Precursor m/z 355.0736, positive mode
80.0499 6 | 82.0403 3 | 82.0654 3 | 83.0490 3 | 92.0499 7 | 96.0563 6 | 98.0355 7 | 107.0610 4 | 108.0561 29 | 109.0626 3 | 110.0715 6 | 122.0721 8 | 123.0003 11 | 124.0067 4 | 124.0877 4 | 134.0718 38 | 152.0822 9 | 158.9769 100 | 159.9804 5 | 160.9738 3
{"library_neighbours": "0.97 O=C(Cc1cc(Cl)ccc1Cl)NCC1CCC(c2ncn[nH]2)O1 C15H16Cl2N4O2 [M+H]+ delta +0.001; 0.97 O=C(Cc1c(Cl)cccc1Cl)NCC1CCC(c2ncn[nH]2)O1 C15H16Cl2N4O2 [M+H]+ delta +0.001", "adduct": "[M+H]+", "candidate_formulas": "C14H18F3O3PS (-0.9 ppm), C15H16Cl2N4O2 (+3.7 ppm), C8H10ClF3N10O (-4.6 ppm), C8H17F3N4O4S2 (+5.6 ppm), C12H12FN6O4P (+6.1 ppm); 139 CHNOPSFCl formulas within 10 ppm", "formula": "C15H16Cl2N4O2", "precursor_ion": "C15H17Cl2N4O2+", "name": "2-(2,3-dichlorophenyl)-N-{[(2R,5S)-5-(1H-1,2,4-triazol-5-yl)oxolan-2-yl]methyl}acetamide", "smiles": "O=C(Cc1cccc(Cl)c1Cl)NCC1CCC(c2ncn[nH]2)O1", "instrument": "Bruker timsTOF Pro 2", "collision_energy": "60 eV"}
